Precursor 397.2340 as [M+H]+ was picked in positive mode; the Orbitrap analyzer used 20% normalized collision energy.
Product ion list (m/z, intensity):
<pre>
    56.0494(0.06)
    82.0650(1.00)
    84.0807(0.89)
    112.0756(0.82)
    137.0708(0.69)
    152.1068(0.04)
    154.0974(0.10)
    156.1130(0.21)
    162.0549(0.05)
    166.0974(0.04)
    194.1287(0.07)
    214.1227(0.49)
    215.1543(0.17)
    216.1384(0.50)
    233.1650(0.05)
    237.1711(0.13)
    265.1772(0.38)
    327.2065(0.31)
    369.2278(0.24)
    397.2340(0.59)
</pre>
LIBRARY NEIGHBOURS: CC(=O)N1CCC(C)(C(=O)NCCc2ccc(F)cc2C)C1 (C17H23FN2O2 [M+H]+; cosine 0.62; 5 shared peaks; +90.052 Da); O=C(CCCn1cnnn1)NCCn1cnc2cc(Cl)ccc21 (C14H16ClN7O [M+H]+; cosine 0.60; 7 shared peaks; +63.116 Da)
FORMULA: C21H28N6O2
SMILES: O=C(NC1CCN(C(=O)CCc2ccccc2)CC1)C1CCc2nnnn2CC1
